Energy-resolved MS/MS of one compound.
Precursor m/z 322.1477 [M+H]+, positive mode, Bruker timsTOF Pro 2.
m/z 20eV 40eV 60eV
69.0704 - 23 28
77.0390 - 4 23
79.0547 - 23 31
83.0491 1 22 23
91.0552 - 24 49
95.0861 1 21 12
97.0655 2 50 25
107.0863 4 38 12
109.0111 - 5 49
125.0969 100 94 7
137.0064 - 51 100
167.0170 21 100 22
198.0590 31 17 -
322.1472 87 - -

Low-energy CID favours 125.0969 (C8H13O+), whereas high-energy CID favours 137.0064 (C7H5OS+).
Major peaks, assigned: 198.0590 C9H12NO2S+; 167.0170 C8H7O2S+; 137.0064 C7H5OS+; 125.0969 C8H13O+; 109.0111 C6H5S+; 107.0863 C8H11+; 97.0655 C6H9O+; 95.0861 C7H11+
Neutral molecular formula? C17H23NO3S
Can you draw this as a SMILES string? CN(C(=O)c1cc2c(s1)CCOC2)C1C2CCOC2C1(C)C
